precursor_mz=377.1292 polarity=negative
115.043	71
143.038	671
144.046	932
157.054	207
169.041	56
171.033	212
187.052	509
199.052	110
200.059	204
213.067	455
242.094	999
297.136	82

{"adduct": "[M-H]-", "candidate_formulas": "C17H22N4O4S (+0.8 ppm), C15H27N2O5PS (-3.6 ppm), C16H27Cl2F3O2 (+6.5 ppm), C13H23F4N2O4P (+8.8 ppm); 121 CHNOPSFCl formulas within 10 ppm", "formula": "C17H22N4O4S", "fragments": "297.136 C16H17N4O2-; 242.094 C13H12N3O2-; 213.067 C12H9N2O2-; 200.059 C11H8N2O2-; 199.052 C11H7N2O2-; 187.052 C10H7N2O2-; 144.046 C9H6NO-; 115.043 C8H5N-", "smiles": "CS(=O)(=O)N1CCN(CCNC(=O)c2c[nH]c3ccccc3c2=O)CC1", "instrument": "Bruker timsTOF Pro 2", "collision_energy": "60 eV", "ccs": "181.7"}
